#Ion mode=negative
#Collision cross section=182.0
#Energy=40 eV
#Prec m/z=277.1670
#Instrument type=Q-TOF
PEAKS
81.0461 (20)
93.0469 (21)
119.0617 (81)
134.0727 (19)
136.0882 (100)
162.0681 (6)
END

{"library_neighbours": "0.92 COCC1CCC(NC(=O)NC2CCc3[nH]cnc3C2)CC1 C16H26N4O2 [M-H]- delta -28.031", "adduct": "[M-H]-", "formula": "C14H22N4O2", "groups": "urea, imidazole", "smiles": "CCOC1CC(NC(=O)NC2CCc3[nH]cnc3C2)C1"}
